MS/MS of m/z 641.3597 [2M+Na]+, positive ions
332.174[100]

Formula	C19H23N3O
Fragments	332.174 C19H23N3NaO+
Rdbe	10
Instrument	Bruker timsTOF Pro 2
Collision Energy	40 eV
Ccs	251.4
